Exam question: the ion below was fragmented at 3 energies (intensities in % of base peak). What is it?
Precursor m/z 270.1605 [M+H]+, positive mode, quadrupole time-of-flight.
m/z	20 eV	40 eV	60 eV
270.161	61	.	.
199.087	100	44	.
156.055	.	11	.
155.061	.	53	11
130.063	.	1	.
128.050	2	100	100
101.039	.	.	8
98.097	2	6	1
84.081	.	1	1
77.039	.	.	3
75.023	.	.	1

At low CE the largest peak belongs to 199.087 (C12H11N2O+); by high CE, 128.050 (C9H6N+) is largest.
Elemental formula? C16H19N3O. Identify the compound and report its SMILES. O=C(NCCN1CCCC1)c1ccc2ccccc2n1.
